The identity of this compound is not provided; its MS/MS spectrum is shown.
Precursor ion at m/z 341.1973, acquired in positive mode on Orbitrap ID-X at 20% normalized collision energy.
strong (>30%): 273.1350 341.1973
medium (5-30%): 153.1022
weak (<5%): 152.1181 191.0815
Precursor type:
[M+H]+
Mass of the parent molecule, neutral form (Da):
340.1899
Give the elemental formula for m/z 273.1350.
C14H17N4O2+
Best-fit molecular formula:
C19H24N4O2
Moieties:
amide; pyridine; pyrazole
Translate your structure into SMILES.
Cc1cnn(CC2CN(C(=O)c3ccc(OC4CCCC4)nc3)C2)c1
